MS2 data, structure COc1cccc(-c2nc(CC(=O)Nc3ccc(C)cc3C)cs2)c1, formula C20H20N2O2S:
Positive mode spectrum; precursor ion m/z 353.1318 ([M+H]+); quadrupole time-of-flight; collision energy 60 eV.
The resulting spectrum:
TALL (30-100%)	70.995 134.061
MEDIUM (5-30%)	77.038 105.070 107.073 119.037 122.097 189.025 204.048
SHORT (0-5%)	79.054 106.065 107.050 120.081 160.077 161.030 177.038
